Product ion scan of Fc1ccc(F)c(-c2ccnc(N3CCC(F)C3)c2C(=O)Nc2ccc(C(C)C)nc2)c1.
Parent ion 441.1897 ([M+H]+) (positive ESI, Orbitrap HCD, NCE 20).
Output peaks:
m/z 163.0867/3%, 234.1488/8%, 236.1546/8%, 285.0822/2%, 305.0895/33%, 441.1896/100%.
